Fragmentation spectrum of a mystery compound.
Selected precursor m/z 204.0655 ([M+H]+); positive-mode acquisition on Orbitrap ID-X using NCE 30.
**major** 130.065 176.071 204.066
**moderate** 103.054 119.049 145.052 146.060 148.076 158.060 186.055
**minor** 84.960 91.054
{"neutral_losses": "CO (carbon monoxide) to 176.071, CH2O2 (formic acid (or H2O + CO)) to 158.060", "formula": "C11H9NO3", "smiles": "Cc1ccc(-c2ocnc2C(=O)O)cc1"}
